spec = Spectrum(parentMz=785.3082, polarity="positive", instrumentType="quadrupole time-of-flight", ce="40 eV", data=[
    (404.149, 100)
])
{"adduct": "[2M+Na]+", "formula": "C20H20FN5O2", "fragments": "404.149 C20H20FN5NaO2+"}
